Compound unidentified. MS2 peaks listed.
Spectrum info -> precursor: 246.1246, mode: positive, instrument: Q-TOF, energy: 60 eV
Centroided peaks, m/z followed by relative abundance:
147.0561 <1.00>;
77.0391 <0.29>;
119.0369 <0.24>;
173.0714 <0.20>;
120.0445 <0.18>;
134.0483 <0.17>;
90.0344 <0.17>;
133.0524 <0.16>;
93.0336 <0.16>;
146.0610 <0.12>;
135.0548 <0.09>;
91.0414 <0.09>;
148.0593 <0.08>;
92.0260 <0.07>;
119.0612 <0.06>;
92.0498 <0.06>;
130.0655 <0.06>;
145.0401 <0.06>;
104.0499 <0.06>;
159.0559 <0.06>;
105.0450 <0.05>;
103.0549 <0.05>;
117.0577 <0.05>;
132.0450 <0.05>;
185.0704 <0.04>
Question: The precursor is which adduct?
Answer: [M+H]+
Question: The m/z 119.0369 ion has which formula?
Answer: C7H5NO+
Question: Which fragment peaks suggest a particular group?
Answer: 77.0391 = phenyl
Question: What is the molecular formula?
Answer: C13H15N3O2
Question: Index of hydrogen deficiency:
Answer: 8
Question: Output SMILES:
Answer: NC(=O)C1CCN(c2nc3ccccc3o2)CC1
Question: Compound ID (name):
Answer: 1-(1,3-benzoxazol-2-yl)piperidine-4-carboxamide
